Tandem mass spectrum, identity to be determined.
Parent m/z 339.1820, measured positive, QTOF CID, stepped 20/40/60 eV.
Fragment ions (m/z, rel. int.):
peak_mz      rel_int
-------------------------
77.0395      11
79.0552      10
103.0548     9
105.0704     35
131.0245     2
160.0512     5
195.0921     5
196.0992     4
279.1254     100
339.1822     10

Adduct [M+H]+ -> M = 339.1820 - 1.0073 = 338.1747 Da
10 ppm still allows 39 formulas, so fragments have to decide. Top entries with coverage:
C19H22N4O2 +1.3 ppm, 100%
C12H19FN10O +5.9 ppm, 100%
C15H18N10 +9.3 ppm, 96%
Candidate C19H22N4O2 preferred (+1.3 ppm, RDBE 11); candidates such as C12H19FN10O achieve the same coverage only with more heteroatom kinds.
Observed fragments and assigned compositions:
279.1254 C16H15N4O+, loss of C3H8O
105.0704 C8H9+, loss of C11H14N4O2
103.0548 C8H7+, loss of C11H16N4O2
79.0552 C6H7+, loss of C13H16N4O2
77.0395 C6H5+, loss of C13H18N4O2; phenyl
Observed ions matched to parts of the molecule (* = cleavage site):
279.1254 *Cc1cccc(CNc2cc(-c3nc(C)no3)ccn2)c1
105.0704 *Cc1cccc(C*)c1
103.0548 *Cc1cccc(C*)c1
79.0552 *c1cccc(*)c1
The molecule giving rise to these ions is Cc1noc(-c2ccnc(NCc3cccc(COC(C)C)c3)c2)n1 (C19H22N4O2).
